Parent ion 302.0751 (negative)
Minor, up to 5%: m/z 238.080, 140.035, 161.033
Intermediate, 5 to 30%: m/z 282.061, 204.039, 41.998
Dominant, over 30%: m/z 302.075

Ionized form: [M-H]-. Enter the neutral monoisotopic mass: 303.0831. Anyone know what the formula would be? C12H12F3N3O3. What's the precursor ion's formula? C12H11F3N3O3-. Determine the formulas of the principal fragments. 204.039 C7H5F3N3O-; 41.998 CNO-. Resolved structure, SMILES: Cc1cc(C(F)(F)F)nc(C(=O)NCC2(C(=O)O)CC2)n1. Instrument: Orbitrap ID-X. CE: NCE 20.
